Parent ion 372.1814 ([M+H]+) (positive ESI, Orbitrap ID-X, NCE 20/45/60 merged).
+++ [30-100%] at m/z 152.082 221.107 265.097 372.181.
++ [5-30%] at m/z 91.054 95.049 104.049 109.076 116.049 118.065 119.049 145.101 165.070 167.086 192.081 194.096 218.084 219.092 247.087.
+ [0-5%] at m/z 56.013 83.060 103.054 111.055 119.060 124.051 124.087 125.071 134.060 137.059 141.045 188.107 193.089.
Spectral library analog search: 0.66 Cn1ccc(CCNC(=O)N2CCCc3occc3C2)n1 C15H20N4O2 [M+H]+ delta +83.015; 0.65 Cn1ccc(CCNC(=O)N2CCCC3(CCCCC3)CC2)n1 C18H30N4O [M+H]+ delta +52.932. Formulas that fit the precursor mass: C22H29NS2 (0.0 ppm), C22H21N5O (-1.3 ppm), C14H23ClFN9 (-2.1 ppm), C11H23F6N5O2 (-4.0 ppm), C10H24F2N9O2P (-4.7 ppm); 27 CHNOPSFCl formulas within 5 ppm. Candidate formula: C22H21N5O. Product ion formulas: 265.097 C14H11N5O+; 247.087 C16H11N2O+; 221.107 C15H13N2+; 219.092 C15H11N2+; 218.084 C15H10N2+; 152.082 C7H10N3O+; 109.076 C6H9N2+. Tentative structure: c1ccccc1-c1cc(C(=O)Nc2c(CC)ncn2C)nn1-c1ccccc1.
